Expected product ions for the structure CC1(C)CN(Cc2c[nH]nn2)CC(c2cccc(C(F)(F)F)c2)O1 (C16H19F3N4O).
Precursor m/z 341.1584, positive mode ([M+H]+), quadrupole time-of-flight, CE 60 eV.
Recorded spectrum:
ms2 = {
    82.041: 87,
    83.061: 31,
    84.081: 67,
    109.045: 27,
    133.045: 93,
    141.052: 31,
    145.026: 26,
    151.036: 43,
    153.052: 43,
    159.042: 100,
    165.052: 37,
    166.048: 27,
    172.046: 33,
    173.058: 28,
    177.051: 30,
    198.053: 45
}
